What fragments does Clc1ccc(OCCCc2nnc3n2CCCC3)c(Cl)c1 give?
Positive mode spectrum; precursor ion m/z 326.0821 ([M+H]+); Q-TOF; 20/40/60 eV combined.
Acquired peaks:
                M/Z  Relative intensity
            97.0639                   2
           110.0717                   3
           122.0717                   7
           136.0874                  63
           137.0949                  87
           150.1031                   5
           164.1185                   4
           326.0827                 100
CCS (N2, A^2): 170.6
